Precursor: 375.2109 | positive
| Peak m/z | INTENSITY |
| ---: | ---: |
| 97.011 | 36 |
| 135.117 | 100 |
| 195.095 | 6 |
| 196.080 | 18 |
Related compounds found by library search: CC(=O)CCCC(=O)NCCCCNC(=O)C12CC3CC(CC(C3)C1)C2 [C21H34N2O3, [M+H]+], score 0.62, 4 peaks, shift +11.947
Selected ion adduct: [M+H]+
Computed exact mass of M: 374.2028
Which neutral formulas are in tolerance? C15H29F3N2O5 (+2.0 ppm), C18H28F6O (-2.2 ppm), C21H30N2O2S (+2.2 ppm), C13H27ClN10O (-5.8 ppm), C19H29F3N2S (+8.7 ppm); 63 CHNOPSFCl formulas within 10 ppm
Proposed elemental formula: C21H30N2O2S
What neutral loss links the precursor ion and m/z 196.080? C11H17NO
Structure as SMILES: CN(Cc1ccsc1)C(=O)CCCNC(=O)C12CC3CC(CC(C3)C1)C2
Instrument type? Bruker timsTOF Pro 2
Which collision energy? 40 eV
Collision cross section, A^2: 198.0
